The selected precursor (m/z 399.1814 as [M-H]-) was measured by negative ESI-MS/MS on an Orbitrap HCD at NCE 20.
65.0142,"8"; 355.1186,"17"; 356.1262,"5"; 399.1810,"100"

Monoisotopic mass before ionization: 400.1899
Formulas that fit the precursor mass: C21H28ClF3N2 (-1.6 ppm), C16H25F5N4O2 (-2.7 ppm), C24H24N4O2 (-3.1 ppm), C12H21F5N10 (+4.0 ppm); 51 CHNOPSFCl formulas within 5 ppm
Elemental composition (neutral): C24H24N4O2
Ion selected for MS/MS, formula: C24H23N4O2-
Interpreted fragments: 356.1262 C21H16N4O2-; 355.1186 C21H15N4O2-; 65.0142 C3HN2-
Resolved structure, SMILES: Cc1[nH]nc2c1C(c1cc(CO)cc(-c3ccccc3)c1)(C(C)C)C(C#N)=C(N)O2
Which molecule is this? SHIN1
